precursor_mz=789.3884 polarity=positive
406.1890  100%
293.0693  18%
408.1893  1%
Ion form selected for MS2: [2M+Na]+. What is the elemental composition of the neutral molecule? C17H29N5O3S. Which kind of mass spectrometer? Bruker timsTOF Pro 2. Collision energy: 40 eV. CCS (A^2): 271.2.
